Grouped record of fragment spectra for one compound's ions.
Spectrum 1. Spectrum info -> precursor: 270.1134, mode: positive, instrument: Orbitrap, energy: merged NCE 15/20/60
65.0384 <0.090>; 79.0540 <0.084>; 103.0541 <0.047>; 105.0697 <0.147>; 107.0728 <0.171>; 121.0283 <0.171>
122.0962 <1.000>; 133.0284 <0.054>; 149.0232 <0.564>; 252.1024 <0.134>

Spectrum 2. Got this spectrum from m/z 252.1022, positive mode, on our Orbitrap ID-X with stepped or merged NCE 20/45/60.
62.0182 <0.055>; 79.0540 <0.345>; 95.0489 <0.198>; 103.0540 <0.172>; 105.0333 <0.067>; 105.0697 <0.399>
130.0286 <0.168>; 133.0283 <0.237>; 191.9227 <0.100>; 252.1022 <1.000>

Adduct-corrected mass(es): 269.1061 from 270.1134 as [M+H]+, 269.1055 from 252.1022 as [M+H-H2O]+.
Question: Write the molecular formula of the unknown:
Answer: C16H15NO3
Question: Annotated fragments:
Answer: from the [M+H-H2O]+ precursor, 133.0283 C8H5O2+, 105.0697 C8H9+, 103.0540 C8H7+, 95.0489 C6H7O+, 79.0540 C6H7+
Question: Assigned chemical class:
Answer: Benzene and substituted derivatives / Anilides
Question: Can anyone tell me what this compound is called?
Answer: Ftaxilide
Question: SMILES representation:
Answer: Cc1cccc(C)c1NC(=O)c1ccccc1C(=O)O
